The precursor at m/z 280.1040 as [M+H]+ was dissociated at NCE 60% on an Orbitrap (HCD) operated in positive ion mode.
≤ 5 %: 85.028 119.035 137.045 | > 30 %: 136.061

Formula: C11H13N5O4
Smiles: C=C1OC(CO)(n2cnc3c(N)ncnc32)C(O)C1O
Name: decoyinine
